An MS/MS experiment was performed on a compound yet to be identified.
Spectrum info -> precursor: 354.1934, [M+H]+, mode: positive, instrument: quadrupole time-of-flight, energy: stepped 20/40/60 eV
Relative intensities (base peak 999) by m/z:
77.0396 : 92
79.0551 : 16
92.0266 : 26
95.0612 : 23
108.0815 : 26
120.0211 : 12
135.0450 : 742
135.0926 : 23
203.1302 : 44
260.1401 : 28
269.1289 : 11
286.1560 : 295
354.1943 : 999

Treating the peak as [M+H]+ leaves a neutral of 354.1934 - 1.0073 = 353.1861 Da.
Formula: C19H23N5O2, +2.7 ppm, RDBE 11 (one of 33 candidates at 10 ppm).
So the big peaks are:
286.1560 C16H20N3O2+, loss of C3H4N2
77.0396 C6H5+, loss of C13H19N5O2; phenyl
With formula C19H23N5O2, the structure that explains the spectrum is COc1ccccc1-c1nc(C2CCN(CCn3cccn3)CC2)no1.
